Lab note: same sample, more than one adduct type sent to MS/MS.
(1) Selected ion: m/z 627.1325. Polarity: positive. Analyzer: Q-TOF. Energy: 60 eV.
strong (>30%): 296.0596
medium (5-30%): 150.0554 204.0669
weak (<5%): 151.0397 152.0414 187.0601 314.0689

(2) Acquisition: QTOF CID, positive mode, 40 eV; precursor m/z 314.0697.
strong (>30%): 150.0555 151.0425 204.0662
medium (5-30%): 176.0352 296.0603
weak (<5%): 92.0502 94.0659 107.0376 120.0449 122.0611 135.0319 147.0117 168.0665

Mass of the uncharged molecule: 313.0626 from 627.1325 as [2M+H]+; 313.0624 from 314.0697 as [M+H]+.
1. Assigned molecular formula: C13H15NO6S
2. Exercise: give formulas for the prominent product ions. from the [M+H]+ precursor, 296.0603 C13H14NO5S+, 204.0662 C11H10NO3+, 176.0352 C9H6NO3+, 150.0555 C8H8NO2+, 147.0117 C5H7O3S+
3. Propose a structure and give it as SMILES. N(C(=O)C1CCCS1(=O)=O)c1ccc(C(=O)O)c(OC)c1
4. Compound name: 4-(1,1-dioxo-1lambda6-thiolane-2-amido)-2-methoxybenzoic acid
